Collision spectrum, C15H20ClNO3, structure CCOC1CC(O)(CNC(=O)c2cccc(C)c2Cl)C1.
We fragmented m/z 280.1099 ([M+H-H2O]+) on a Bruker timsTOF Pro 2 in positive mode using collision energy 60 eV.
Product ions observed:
89.0382 98
90.0464 76
98.9998 48
125.0148 100
Ion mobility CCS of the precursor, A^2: 159.8
